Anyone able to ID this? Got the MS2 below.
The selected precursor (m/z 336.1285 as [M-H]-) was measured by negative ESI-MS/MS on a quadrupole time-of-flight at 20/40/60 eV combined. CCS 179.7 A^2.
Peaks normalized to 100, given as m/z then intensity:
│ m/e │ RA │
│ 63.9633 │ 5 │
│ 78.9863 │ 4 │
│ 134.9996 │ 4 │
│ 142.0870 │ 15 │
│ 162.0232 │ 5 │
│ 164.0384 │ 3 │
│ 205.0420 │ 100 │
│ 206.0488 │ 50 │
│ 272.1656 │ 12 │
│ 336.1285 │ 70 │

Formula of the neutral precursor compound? C17H23NO4S. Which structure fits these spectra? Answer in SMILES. O=C(CS(=O)(=O)C1CCCc2ccccc21)NCC1CCCO1.
